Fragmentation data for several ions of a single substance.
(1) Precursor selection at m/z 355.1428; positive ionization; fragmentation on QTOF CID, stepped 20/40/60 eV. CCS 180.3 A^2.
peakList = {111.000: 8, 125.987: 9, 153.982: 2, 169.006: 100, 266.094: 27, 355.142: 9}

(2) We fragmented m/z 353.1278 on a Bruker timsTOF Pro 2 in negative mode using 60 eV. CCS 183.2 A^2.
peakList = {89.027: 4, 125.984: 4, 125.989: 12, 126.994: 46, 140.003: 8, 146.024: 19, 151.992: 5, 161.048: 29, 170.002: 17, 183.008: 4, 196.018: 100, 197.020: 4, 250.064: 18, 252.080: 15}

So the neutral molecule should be 354.1355 from 355.1428 as [M+H]+, 354.1351 from 353.1278 as [M-H]-.
Formula: C17H23ClN2O4
Fragments: from the [M-H]- precursor, 250.064 C13H13ClNO2-, 196.018 C9H7ClNO2-, 170.002 C7H5ClNO2-, 146.024 C8H4NO2-, 126.994 C6H4ClO-
Smiles: COc1cc(Cl)ccc1C(=O)N1CCCC(N(C)CC(=O)O)CC1
